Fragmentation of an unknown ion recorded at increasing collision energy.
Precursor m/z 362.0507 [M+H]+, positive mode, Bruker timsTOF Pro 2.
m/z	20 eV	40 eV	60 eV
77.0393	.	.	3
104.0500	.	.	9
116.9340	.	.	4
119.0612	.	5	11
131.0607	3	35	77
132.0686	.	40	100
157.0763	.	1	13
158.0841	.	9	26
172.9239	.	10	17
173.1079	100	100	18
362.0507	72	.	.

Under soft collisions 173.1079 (C11H13N2+) leads; under hard collisions 132.0686 (C8H8N2+) leads.
{"fragments": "173.1079 C11H13N2+; 172.9239 C5H2BrO2+; 158.0841 C10H10N2+; 157.0763 C10H9N2+; 132.0686 C8H8N2+; 131.0607 C8H7N2+; 119.0612 C7H7N2+", "formula": "C16H16BrN3O2", "smiles": "c1(Br)ccc(C(=O)NC(CCC)c2nc3ccccc3[nH]2)o1"}
